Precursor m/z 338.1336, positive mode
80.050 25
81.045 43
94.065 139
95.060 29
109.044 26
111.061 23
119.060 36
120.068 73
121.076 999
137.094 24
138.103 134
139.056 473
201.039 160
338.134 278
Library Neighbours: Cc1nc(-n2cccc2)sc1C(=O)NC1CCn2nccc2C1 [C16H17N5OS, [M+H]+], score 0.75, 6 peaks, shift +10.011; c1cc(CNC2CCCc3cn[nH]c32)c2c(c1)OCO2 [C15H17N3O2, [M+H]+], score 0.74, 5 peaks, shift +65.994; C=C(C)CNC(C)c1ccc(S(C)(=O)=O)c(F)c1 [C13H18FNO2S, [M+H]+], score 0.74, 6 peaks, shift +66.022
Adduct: [M+H]+
Formula: C16H20FN3O2S
Diagnostic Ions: 109.044 = fluorobenzyl
Smiles: CC(NC1CCc2[nH]ncc2C1)c1ccc(S(C)(=O)=O)c(F)c1
Instrument: Bruker timsTOF Pro 2
Collision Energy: 40 eV
Ccs: 166.2
